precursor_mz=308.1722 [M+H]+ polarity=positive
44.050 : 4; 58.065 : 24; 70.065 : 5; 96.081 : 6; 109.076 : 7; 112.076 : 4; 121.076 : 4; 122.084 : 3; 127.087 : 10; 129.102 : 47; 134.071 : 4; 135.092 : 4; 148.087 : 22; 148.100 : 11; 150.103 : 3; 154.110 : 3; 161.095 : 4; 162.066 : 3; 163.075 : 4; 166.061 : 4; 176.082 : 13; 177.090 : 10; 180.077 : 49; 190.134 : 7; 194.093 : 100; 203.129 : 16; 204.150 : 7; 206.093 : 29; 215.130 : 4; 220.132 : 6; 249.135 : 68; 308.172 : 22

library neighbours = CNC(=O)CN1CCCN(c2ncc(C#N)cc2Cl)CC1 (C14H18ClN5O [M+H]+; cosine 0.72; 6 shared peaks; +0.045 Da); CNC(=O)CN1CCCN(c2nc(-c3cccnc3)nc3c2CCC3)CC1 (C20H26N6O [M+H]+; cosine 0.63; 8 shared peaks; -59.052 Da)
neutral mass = 307.1644
formula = C14H21N5O3
precursor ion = C14H22N5O3+
smiles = CNC(=O)CN1CCCN(c2nccc(C)c2[N+](=O)[O-])CC1
instrument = Orbitrap ID-X
collision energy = NCE 30%
